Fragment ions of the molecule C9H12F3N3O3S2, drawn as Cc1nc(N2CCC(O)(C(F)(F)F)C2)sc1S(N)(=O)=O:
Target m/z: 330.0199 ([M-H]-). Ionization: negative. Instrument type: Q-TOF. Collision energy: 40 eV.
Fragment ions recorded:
[70.996,5]
[77.966,54]
[79.981,35]
[110.007,3]
[114.002,9]
[176.980,3]
[179.028,4]
[260.017,100]
